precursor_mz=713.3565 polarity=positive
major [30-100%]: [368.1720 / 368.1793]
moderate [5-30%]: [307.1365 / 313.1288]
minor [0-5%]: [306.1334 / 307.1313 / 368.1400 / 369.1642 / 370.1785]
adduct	[2M+Na]+
neutral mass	345.1841
formula	C22H23N3O
smiles	O=C(NCc1cccc2cccnc12)N1CCCC1Cc1ccccc1
instrument	Bruker timsTOF Pro 2
collision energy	40 eV
ccs	261.8
